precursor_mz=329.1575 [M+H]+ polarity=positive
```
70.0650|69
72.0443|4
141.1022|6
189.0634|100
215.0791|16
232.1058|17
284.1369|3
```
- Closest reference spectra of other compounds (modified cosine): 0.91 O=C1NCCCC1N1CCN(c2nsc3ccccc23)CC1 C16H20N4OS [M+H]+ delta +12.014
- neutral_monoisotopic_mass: 328.1511
- Which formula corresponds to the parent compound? C15H19F3N4O
- Which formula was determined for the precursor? C15H20F3N4O+
- For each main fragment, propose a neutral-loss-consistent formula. 232.1058 C10H13F3N3+; 189.0634 C8H8F3N2+; 70.0650 C4H8N+
- What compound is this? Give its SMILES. c1nc(N2CCN(C3CCCNC3=O)CC2)ccc1C(F)(F)F
- Instrument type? Orbitrap ID-X
- Which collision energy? NCE 45%
